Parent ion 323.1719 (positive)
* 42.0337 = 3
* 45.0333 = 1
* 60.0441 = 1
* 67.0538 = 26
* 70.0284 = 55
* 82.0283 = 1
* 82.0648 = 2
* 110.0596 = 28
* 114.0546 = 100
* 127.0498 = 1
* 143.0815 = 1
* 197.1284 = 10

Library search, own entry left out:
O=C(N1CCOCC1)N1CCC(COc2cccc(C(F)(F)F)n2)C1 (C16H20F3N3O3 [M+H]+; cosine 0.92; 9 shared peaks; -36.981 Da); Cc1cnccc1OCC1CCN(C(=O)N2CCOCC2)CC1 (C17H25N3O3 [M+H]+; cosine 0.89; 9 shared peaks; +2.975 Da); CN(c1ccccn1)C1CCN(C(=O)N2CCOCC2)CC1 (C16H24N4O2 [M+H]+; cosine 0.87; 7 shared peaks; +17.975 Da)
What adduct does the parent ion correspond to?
[M+H]+
Which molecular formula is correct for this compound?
C15H22N4O4
What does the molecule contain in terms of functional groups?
methoxy, urea, piperidine, morpholine
Write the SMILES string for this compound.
COc1cncc(OC2CCCN(C(=O)N3CCOCC3)C2)n1
Which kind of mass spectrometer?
Orbitrap ID-X
Collision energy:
60% (normalized)
